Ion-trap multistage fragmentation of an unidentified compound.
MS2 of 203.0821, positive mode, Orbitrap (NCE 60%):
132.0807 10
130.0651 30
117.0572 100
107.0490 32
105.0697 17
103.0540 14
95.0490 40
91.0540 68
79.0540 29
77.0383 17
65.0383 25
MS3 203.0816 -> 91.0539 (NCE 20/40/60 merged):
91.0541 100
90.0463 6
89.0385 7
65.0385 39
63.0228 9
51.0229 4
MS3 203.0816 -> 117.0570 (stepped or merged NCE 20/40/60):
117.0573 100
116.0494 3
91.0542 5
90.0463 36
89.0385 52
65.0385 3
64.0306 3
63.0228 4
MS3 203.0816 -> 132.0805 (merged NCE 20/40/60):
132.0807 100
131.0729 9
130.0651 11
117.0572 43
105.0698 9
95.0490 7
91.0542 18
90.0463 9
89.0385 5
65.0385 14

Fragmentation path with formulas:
C11H11N2O2+ -(C4H4N2O2)-> C7H7+
1. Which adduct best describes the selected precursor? [M+H]+
2. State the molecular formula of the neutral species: C11H10N2O2
3. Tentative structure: Cc1cc(C(=O)O)ccc1-n1cccn1
4. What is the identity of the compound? 3-methyl-4-(1H-pyrazol-1-yl)benzoic acid
